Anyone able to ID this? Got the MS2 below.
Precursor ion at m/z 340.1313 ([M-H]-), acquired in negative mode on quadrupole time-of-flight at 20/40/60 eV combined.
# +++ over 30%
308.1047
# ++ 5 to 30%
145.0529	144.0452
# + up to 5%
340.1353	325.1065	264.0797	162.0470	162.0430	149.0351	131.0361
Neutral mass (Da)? 341.1376. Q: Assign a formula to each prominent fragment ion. 325.1065 C17H15N3O4-, 308.1047 C17H14N3O3-, 149.0351 C7H5N2O2-, 145.0529 C9H7NO-, 144.0452 C9H6NO-. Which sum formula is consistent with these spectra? C18H19N3O4. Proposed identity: methyl 3-[2-(5-methoxy-1H-indol-3-yl)acetamido]-5-methyl-1H-pyrrole-2-carboxylate. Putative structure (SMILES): COC(=O)c1[nH]c(C)cc1NC(=O)Cc1c[nH]c2ccc(OC)cc12.
